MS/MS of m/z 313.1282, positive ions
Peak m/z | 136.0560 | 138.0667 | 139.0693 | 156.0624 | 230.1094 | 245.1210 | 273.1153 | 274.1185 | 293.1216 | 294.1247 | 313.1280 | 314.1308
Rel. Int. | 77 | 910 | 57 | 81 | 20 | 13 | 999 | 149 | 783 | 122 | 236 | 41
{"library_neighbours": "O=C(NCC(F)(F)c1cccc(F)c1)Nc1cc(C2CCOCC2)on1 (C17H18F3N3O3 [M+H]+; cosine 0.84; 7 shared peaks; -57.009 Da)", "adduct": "[M+H]+", "candidate_formulas": "C14H15F3N4O (+3.6 ppm), C12H12N10O (+4.4 ppm), C14H23F3S2 (+5.1 ppm); 42 CHNOPSFCl formulas within 10 ppm", "formula": "C14H15F3N4O", "fragments": "293.1216 C14H15F2N4O+, 273.1153 C14H14FN4O+, 156.0624 C8H8F2N+, 138.0667 C6H8N3O+, 136.0560 C8H7FN+", "neutral_losses": "FH (hydrogen fluoride) to 293.1216", "groups": "urea, benzene ring, pyrazole, aryl fluoride", "smiles": "Cc1cc(NC(=O)NCC(F)(F)c2cccc(F)c2)nn1C", "instrument": "Bruker timsTOF Pro 2", "collision_energy": "20 eV", "ccs": "174.1"}
